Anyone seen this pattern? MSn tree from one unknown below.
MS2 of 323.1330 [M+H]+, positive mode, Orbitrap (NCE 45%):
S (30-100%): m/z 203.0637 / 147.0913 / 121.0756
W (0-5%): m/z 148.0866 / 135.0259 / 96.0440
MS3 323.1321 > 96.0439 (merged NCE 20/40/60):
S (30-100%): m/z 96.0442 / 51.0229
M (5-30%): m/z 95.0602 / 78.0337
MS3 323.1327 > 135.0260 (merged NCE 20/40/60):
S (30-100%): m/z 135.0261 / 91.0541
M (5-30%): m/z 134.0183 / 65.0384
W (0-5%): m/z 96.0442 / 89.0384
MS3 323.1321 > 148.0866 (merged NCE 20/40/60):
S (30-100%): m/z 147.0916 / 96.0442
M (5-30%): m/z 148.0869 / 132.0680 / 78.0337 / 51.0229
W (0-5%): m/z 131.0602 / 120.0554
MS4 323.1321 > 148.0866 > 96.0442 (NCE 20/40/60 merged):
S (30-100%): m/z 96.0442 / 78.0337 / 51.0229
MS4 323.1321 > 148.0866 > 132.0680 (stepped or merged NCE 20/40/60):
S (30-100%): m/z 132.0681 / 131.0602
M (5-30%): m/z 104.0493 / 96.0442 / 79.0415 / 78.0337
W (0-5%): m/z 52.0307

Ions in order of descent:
C18H19N4S+ -(C10H9NS)-> C8H10N3+ -(H2N)-> C8H8N2+
1. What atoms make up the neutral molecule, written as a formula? C18H18N4S
2. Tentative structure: c1ccc(-c2csc(N3CCN(c4ccccn4)CC3)n2)cc1
